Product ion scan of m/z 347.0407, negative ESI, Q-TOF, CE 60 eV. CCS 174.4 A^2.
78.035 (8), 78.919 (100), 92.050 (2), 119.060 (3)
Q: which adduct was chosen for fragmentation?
[M-H]-
Monoisotopic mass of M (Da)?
348.0473
What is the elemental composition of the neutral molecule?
C16H17BrN2O2
Connectivity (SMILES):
c1ccc(C(=O)O)c(CN(C)CCc2ccc(Br)cc2)n1
